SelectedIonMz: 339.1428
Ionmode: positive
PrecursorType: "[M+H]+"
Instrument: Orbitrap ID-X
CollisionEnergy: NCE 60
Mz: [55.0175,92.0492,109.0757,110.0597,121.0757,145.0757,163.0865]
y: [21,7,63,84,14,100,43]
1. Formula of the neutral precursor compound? C16H17F3N4O
2. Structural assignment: c1(C2CC2)cc(C(F)(F)F)nn1CCC(=O)Nc1cc(C)ccn1
3. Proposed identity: 3-[5-cyclopropyl-3-(trifluoromethyl)-1H-pyrazol-1-yl]-N-(4-methyl-2-pyridinyl)propanamide
